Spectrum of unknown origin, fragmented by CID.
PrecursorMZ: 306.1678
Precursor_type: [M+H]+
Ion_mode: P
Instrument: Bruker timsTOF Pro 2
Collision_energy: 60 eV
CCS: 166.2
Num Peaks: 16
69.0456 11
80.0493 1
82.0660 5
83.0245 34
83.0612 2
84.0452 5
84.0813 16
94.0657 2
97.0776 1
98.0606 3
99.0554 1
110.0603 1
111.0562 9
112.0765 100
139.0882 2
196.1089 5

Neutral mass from [M+H]+: 306.1678 - 1.0073 = 305.1605 Da.
There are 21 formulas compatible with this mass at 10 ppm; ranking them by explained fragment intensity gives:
C13H19N7O2 +1.6 ppm, 100%
C10H20FN7O3 -2.1 ppm, 100%
C11H24N5O3P -3.8 ppm, 100%
C10H23N7O2S -9.4 ppm, 100%
C12H23N3O6 +6.0 ppm, 97%
Parsimony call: C13H19N7O2 (+1.6 ppm, RDBE 8) beats C10H20FN7O3, which covers the fragments equally but needs more heteroatom kinds.
Fragments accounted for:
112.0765 C6H10NO+, loss of C7H10N6O
111.0562 C5H7N2O+, loss of C8H13N5O
84.0813 C5H10N+, loss of C8H10N6O2
83.0245 C3H3N2O+, loss of C10H17N5O
69.0456 C3H5N2+, loss of C10H15N5O2
The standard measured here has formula C13H19N7O2 and structure n1(C2CC2)nnnc1CN1CC(C)OC(c2nc(C)no2)C1.
